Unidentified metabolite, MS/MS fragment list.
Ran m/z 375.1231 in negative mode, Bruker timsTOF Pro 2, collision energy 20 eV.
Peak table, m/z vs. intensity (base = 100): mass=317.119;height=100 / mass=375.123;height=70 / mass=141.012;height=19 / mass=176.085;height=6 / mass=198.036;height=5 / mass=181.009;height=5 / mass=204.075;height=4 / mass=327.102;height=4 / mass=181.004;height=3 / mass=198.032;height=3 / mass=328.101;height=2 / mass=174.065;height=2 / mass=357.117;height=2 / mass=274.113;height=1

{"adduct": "[M-H]-", "neutral_mass": "376.1302", "precursor_ion": "C18H20ClN4O3-", "fragments": "327.102 C17H16ClN4O-; 317.119 C16H18ClN4O-; 181.009 C9H6ClO2-; 141.012 C7H6ClO-", "formula": "C18H21ClN4O3", "groups": "amide, benzene ring, pyrazole, aryl chloride", "smiles": "Cc1cc(Cl)ccc1OCC(=O)NCC1CCn2ncc(C(N)=O)c2C1"}
